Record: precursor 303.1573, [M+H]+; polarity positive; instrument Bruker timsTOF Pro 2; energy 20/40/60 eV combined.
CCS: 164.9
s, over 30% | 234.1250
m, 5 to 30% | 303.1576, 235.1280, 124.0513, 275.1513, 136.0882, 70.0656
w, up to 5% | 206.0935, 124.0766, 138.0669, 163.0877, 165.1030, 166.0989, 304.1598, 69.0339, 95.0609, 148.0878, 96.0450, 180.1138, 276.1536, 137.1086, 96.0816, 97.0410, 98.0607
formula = C14H18N6O2
smiles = c1(C2CCCN2C(=O)CCn2ccnn2)noc(C2CC2)n1
name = 1-[2-(5-cyclopropyl-1,2,4-oxadiazol-3-yl)pyrrolidin-1-yl]-3-(1H-1,2,3-triazol-1-yl)propan-1-one
